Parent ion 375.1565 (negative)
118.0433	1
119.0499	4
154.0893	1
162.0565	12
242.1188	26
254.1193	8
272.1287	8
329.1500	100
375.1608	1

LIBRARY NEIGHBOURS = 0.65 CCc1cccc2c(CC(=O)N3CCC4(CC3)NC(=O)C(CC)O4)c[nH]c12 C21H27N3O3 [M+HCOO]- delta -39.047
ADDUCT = [M+HCOO]-
FORMULA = C18H22N2O4
GROUPS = amide, benzene ring, pyrrolidine
SMILES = CNC(=O)C12CCOCC1CN(C(=O)c1ccc3c(c1)CCO3)C2
NAME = (3aR,7aR)-2-(2,3-dihydro-1-benzofuran-5-carbonyl)-N-methyl-octahydropyrano[3,4-c]pyrrole-7a-carboxamide
INSTRUMENT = Bruker timsTOF Pro 2
COLLISION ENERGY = 20/40/60 eV combined
CCS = 188.0
